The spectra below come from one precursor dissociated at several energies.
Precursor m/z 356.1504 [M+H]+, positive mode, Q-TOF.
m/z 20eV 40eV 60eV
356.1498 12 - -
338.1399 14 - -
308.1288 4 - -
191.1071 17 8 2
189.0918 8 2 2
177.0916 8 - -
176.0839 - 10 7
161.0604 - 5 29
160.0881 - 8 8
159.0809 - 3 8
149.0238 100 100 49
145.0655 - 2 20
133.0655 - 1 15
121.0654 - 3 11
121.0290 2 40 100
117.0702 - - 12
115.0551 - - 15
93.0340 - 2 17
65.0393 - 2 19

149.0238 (C8H5O3+) dominates at low energy and 121.0290 (C7H5O2+) at high energy.
{"formula": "C20H21NO5", "smiles": "COc1cc(CC2CN(C(=O)c3cccc(C(=O)O)c3)C2)cc(OC)c1"}
